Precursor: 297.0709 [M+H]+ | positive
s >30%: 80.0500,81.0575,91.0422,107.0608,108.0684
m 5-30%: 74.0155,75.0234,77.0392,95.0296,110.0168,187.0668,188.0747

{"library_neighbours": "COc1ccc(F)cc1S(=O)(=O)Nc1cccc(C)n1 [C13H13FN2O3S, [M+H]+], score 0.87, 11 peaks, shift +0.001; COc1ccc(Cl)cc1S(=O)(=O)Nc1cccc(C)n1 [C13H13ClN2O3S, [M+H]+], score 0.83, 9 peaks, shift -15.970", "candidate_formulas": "C13H13FN2O3S (+1.8 ppm), C16H12N2O2S (+5.7 ppm), C10H15Cl2FN4O (+9.9 ppm); 59 CHNOPSFCl formulas within 10 ppm", "formula": "C13H13FN2O3S", "fragments": "110.0168 C6H3FO+; 108.0684 C6H8N2+; 107.0608 C6H7N2+; 95.0296 C6H4F+; 80.0500 C5H6N+", "smiles": "COc1cc(S(=O)(=O)Nc2ncccc2C)ccc1F", "instrument": "Bruker timsTOF Pro 2", "collision_energy": "60 eV", "ccs": "164.4"}
